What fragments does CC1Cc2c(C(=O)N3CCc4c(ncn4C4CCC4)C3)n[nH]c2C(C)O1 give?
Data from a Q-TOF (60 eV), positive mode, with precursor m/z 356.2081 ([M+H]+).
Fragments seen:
67.0178=9.7(C4H3O+) 80.0494=19.3 95.0604=21.9(C5H7N2+) 107.0605=35.3(C6H7N2+) 119.0626=10.0 124.0874=10.3(C6H10N3+) 135.0557=100.0(C7H7N2O+) 179.0821=59.1(C9H11N2O2+).
Ion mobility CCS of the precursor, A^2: 196.3
